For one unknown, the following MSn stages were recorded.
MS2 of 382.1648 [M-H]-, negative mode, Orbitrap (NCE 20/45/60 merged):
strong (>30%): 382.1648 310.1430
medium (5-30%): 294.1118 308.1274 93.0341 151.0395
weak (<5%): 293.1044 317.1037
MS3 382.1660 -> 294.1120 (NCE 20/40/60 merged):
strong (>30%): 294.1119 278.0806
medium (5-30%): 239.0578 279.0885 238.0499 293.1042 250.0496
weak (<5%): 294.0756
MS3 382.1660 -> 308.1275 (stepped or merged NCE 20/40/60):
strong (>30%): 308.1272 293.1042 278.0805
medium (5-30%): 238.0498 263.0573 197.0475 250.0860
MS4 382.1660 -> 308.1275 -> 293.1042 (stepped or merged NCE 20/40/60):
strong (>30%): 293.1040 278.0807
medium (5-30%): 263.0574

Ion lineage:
C22H24NO5- -(C4H8O2)-> C18H16NO3-
C22H24NO5- -(C3H6O2)-> C19H18NO3- -(CH3)-> C18H15NO3-
1. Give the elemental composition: C22H25NO5
2. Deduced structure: COc1ccc(C2(O)c3c(ccc(CC=C(C)C)c3O)NC(=O)C2OC)cc1
3. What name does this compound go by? peniprequinolone
4. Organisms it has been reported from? Penicillium simplicissimum, Penicillium janczewskii, Penicillium aurantiogriseum, Geosmithia namyslowskii
